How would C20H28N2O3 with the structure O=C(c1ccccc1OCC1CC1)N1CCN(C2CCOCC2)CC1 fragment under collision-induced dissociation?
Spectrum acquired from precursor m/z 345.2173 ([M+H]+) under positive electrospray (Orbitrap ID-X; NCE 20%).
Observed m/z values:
**below 5%** 133.0282 [C8H5O2+]
**5-30%** 55.0542 [C4H7+]; 121.0284 [C7H5O2+]; 147.0804 [C10H11O+]; 175.0754 [C11H11O2+]
**above 30% of base peak** 171.1492 [C9H19N2O+]; 291.1706 [C16H23N2O3+]; 345.2169 [C20H29N2O3+]
